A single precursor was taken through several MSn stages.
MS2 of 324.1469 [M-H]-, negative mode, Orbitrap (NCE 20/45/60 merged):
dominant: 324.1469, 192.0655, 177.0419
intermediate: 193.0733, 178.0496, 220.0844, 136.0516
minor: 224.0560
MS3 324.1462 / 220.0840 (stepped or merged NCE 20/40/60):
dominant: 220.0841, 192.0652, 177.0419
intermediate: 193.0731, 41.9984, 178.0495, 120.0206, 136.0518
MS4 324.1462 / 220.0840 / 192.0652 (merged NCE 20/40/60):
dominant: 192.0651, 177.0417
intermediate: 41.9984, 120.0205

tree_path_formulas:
C17H18N5O2-, minus C8H8 gives C9H10N5O2-, minus CH2N gives C8H8N4O2-
FORMULA	C17H19N5O2
SMILES	Cn1c(=O)c2[nH]c(CN3CCc4ccccc4C3)nc2n(C)c1=O
NAME	8-(3,4-dihydroisoquinolin-2(1H)-ylmethyl)-1,3-dimethyl-3,9-dihydro-1H-purine-2,6-dione
